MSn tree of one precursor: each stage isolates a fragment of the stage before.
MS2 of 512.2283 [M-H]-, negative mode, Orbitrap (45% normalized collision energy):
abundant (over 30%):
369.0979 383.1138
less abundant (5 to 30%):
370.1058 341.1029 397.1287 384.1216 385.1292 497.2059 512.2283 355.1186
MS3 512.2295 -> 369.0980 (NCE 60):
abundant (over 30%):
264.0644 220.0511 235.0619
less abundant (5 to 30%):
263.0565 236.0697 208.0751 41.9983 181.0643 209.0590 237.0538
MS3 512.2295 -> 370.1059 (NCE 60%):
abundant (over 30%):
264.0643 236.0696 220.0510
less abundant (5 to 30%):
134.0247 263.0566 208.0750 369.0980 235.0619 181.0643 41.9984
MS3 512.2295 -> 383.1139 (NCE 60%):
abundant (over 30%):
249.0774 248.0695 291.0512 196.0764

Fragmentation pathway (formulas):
C29H30N5O4- -(C8H17NO)-> C21H13N4O3-
C29H30N5O4- -(C7H15NO)-> C22H15N4O3-
{"formula": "C29H31N5O4", "class": "Anilides", "smiles": "COc1cc2c(Nc3ccc(NC(=O)c4ccccc4)cc3)ncnc2cc1OCCCN1CCOCC1"}
